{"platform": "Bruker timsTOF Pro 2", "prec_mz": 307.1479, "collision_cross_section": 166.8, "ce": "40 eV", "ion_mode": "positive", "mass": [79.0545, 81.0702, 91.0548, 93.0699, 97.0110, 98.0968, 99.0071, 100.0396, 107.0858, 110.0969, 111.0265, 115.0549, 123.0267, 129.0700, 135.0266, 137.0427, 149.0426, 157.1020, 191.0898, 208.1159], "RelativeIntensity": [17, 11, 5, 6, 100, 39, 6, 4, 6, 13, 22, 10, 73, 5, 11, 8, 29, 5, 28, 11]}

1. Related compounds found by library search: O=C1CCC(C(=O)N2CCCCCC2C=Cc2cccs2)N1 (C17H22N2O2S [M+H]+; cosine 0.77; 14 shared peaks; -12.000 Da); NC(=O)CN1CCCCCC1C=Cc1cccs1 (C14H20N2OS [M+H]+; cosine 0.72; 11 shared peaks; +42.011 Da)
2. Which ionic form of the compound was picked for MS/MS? [M+H]+
3. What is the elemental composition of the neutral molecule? C16H22N2O2S
4. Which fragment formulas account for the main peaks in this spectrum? 191.0898 C12H15S+, 149.0426 C9H9S+, 123.0267 C7H7S+, 111.0265 C6H7S+, 98.0968 C6H12N+
5. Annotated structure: CC(=O)NCC(=O)N1CCCCCC1C=Cc1cccs1
